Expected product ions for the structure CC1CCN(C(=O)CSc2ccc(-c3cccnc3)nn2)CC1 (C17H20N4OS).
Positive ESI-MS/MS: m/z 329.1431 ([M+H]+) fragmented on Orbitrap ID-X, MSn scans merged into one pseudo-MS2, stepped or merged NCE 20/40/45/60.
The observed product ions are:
# m/z, intensità
44.979, 4
51.023, 7
78.034, 12
100.112, 4
104.049, 22
130.065, 4
131.060, 8
169.063, 5
175.032, 8
202.043, 100
230.038, 53
329.143, 23
